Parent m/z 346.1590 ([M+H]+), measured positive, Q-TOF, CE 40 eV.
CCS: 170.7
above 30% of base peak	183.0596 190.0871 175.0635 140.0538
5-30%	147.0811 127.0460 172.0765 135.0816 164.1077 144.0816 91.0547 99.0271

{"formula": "C18H23N3O2S", "smiles": "COc1cccc2c1CCN(C(=O)NCCc1sc(C)nc1C)C2", "name": "N-[2-(2,4-dimethyl-1,3-thiazol-5-yl)ethyl]-5-methoxy-1,2,3,4-tetrahydroisoquinoline-2-carboxamide"}
